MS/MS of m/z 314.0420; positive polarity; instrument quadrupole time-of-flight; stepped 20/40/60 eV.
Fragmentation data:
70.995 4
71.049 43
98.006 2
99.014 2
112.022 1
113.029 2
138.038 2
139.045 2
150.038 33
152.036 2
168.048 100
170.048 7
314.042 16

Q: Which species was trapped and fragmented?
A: [M+H]+
Q: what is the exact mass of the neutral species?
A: 313.0340
Q: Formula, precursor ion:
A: C14H14ClFNO2S+
Q: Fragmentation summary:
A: 150.038 C8H8NS+; 71.049 C4H7O+
Q: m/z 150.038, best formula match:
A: C8H8NS+
Q: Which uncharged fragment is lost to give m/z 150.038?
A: C6H6ClFO2
Q: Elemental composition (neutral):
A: C14H13ClFNO2S
Q: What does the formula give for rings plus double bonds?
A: 8
Q: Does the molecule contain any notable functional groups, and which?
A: benzene ring; thiazole; aryl fluoride; aryl chloride
Q: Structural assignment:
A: Fc1c(Cl)cccc1OCc1csc(C2CCCO2)n1
